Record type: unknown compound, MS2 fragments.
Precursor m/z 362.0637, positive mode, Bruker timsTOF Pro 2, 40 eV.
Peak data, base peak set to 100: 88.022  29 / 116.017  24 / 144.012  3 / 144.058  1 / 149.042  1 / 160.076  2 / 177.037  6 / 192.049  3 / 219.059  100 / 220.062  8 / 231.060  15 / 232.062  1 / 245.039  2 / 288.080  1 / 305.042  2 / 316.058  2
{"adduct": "[M+H]+", "formula": "C16H15N3O3S2", "smiles": "O=C(CN1CSCC1=O)Nc1nc(-c2ccc3c(c2)CCO3)cs1"}
